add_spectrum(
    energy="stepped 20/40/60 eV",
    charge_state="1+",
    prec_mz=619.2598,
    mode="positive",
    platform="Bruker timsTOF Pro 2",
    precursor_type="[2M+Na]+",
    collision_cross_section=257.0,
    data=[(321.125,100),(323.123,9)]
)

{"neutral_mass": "298.1351", "formula": "C14H22N2O3S", "precursor_ion": "C28H44N4NaO6S2+"}
